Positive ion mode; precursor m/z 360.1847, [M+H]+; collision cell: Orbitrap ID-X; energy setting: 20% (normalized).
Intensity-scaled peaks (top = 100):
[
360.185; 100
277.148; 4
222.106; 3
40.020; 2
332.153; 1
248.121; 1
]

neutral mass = 359.1780
precursor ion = C18H26N5OS+
formula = C18H25N5OS
rdbe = 9
smiles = CSc1nc(C2CCC2)cc(N2CCN(Cc3cc(C)on3)CC2)n1
name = 4-cyclobutyl-6-{4-[(5-methyl-1,2-oxazol-3-yl)methyl]piperazin-1-yl}-2-(methylsulfanyl)pyrimidine
